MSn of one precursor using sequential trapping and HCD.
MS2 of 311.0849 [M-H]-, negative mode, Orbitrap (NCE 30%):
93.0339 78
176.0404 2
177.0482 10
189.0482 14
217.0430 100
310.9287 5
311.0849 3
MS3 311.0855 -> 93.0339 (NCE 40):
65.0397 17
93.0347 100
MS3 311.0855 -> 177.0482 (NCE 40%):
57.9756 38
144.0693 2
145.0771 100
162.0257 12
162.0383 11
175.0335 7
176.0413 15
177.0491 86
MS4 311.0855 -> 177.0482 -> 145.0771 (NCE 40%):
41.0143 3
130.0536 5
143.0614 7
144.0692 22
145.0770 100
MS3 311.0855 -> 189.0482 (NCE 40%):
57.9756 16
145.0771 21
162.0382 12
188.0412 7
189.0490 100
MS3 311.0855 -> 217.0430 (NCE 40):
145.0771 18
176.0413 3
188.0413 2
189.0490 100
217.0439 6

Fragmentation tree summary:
C17H15N2O2S- -(C11H10N2OS)-> C6H5O-
C17H15N2O2S- -(C8H6O2)-> C9H9N2S- -(S)-> C9H9N2-
C17H15N2O2S- -(C7H6O2)-> C10H9N2S-
C17H15N2O2S- -(C6H6O)-> C11H9N2OS-
Top-ranked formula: C17H16N2O2S
Assigned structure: Cc1cc2nc(SCC(=O)c3ccc(O)cc3)[nH]c2cc1C
